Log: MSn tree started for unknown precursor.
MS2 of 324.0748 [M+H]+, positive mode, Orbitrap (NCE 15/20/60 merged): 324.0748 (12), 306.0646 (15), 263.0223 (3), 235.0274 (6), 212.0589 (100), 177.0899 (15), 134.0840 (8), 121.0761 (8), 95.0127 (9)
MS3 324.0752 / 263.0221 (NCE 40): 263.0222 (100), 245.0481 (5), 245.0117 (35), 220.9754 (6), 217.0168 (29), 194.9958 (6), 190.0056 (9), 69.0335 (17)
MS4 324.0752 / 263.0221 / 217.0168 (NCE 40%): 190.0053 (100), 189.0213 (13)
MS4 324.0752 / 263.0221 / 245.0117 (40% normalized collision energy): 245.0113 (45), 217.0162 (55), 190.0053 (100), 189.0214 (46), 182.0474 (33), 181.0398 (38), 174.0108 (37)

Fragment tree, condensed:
C14H15ClN3O4+, minus C2H7NO gives C12H8ClN2O3+, minus CH2O2 gives C11H6ClN2O+
C14H15ClN3O4+, minus C2H7NO gives C12H8ClN2O3+, minus H2O gives C12H6ClN2O2+
- Formula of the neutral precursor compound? C14H14ClN3O4
- Assigned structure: O=C1NCCN1c1cc(NC(=O)C2(C(=O)O)CC2)ccc1Cl
